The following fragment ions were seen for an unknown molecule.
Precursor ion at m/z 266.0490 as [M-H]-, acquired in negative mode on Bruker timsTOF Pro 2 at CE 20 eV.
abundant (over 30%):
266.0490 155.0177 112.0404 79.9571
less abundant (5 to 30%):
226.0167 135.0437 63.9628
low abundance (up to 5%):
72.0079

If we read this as [M-H]-, the neutral should be 266.0490 + 1.0073 = 267.0563 Da.
Tolerance 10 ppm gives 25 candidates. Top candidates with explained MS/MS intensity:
C12H13NO4S -0.9 ppm, 100%
C7H14ClN5O2S +2.3 ppm, 79%
C9H14FNO5S -5.2 ppm, 98%
C10H12F3NO2S +8.2 ppm, 79%
C8H9N7O2S +9.1 ppm, 79%
Result: C12H13NO4S (-0.9 ppm, RDBE 7). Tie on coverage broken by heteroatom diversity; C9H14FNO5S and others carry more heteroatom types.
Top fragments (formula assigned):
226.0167 C9H8NO4S-, loss of C3H4
155.0177 C7H7O2S-, loss of C5H5NO2
112.0404 C5H6NO2-, loss of C7H6O2S
79.9571 O3S-, loss of C12H12NO
63.9628 O2S-, loss of C12H12NO2
Matched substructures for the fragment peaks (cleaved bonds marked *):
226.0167 *N(CC(=O)O)S(=O)(=O)Cc1ccccc1
155.0177 *S(=O)(=O)Cc1ccccc1
112.0404 *N(CC#C)CC(=O)O
The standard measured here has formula C12H13NO4S and structure C#CCN(CC(=O)O)S(=O)(=O)Cc1ccccc1.
